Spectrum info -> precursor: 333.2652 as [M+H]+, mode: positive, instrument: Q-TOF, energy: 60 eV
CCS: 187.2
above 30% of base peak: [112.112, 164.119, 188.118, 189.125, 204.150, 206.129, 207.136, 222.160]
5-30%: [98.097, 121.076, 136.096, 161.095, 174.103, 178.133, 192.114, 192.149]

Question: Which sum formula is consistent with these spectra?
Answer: C19H32N4O
Question: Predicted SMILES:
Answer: CC(C)(C)c1nccc(N2CCC(OCCN3CCCCC3)C2)n1
